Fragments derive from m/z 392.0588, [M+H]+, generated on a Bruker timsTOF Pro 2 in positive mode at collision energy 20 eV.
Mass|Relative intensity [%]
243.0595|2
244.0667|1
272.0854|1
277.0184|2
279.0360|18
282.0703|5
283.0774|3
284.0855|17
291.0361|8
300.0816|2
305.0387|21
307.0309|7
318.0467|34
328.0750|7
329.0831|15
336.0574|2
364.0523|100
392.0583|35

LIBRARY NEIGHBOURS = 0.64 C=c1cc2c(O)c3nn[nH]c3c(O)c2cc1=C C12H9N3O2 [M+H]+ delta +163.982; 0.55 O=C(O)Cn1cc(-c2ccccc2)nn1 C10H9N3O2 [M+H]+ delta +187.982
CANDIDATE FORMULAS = C21H13NO5S (+0.2 ppm), C16H14ClN5O3S (+2.4 ppm), C18H11F2NO7 (+3.0 ppm), C12H20Cl2FN3O4S (-5.2 ppm), C21H14ClN3OS (-7.9 ppm); 187 CHNOPSFCl formulas within 10 ppm
FORMULA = C16H14ClN5O3S
SMILES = O=C(O)Cn1cc(C=C(Cl)c2nc3sc4c(c3c(=O)[nH]2)CCCC4)nn1
